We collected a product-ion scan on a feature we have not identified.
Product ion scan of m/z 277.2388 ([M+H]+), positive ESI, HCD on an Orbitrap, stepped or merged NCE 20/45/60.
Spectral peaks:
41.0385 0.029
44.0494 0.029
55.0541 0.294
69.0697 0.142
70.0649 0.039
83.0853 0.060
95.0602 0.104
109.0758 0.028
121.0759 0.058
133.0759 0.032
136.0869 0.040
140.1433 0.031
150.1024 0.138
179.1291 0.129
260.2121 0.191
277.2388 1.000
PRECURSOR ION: C16H29N4+
FRAGMENTS: 260.2121 C16H26N3+; 179.1291 C9H15N4+; 150.1024 C8H12N3+; 121.0759 C7H9N2+; 95.0602 C5H7N2+; 83.0853 C6H11+; 69.0697 C5H9+; 55.0541 C4H7+
NEUTRAL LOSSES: H3N (ammonia) to 260.2121
FORMULA: C16H28N4
SMILES: Cn1cc(C2CN(CCC(C)(C)C3CC3)CC2N)cn1
